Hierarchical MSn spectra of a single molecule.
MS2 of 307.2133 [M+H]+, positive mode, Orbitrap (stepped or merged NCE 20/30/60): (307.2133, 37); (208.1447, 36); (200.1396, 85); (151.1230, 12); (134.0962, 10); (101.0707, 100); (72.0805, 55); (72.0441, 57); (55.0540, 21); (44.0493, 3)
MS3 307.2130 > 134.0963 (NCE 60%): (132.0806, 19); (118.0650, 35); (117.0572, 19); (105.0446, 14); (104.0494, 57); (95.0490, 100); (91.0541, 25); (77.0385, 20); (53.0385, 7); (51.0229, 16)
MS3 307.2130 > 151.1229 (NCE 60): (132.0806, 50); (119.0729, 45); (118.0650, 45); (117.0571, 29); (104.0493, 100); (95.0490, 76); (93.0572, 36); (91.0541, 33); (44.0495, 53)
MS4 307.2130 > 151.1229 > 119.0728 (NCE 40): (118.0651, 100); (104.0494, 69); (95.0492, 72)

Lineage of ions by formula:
C16H27N4O2+ -(C7H15N3O2)-> C9H12N+
C16H27N4O2+ -(C7H12N2O2)-> C9H15N2+ -(CH6N)-> C8H9N+
Formula	C16H26N4O2
Smiles	CC(C)C(N)C(=O)NCC(=O)NCCN(C)c1ccccc1
